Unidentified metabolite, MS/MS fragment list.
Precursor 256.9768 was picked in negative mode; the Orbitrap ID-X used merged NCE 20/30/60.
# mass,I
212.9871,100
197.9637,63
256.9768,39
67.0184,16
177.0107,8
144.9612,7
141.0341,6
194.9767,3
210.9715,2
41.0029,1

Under [M-H]-, neutral M equals 256.9768 + 1.0073 = 257.9841 Da.
Candidates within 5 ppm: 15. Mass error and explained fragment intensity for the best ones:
C5H9Cl2N4O2P +0.2 ppm, 42%
C6H7FO8S -1.9 ppm, 90%
C5H2F4N4O2S +2.4 ppm, 31%
C10H8ClO4P -3.1 ppm, 100%
C11H8Cl2O3 -3.8 ppm, 100%
Parsimony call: C11H8Cl2O3 (-3.8 ppm, RDBE 7) beats C10H8ClO4P, which covers the fragments equally but needs more heteroatom kinds.
Explained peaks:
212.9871 C10H7Cl2O-, loss of carbon dioxide (CO2)
197.9637 C9H4Cl2O-, loss of C2H3O2
177.0107 C10H6ClO-, loss of CHClO2
144.9612 C6H3Cl2-, loss of C5H4O3
67.0184 C4H3O-, loss of C7H4Cl2O2
Assigned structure O=C(O)C1CC1C(=O)c1ccc(Cl)c(Cl)c1; molecular formula C11H8Cl2O3.
